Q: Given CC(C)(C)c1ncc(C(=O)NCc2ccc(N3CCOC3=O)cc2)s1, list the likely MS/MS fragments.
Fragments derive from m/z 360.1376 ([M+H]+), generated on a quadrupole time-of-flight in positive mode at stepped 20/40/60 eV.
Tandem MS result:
<5%:
105.0702; 164.0709; 168.0481; 89.0388; 79.0546
5-30%:
360.1380; 90.0467; 197.0746; 117.0576
>30%:
176.0711; 132.0811
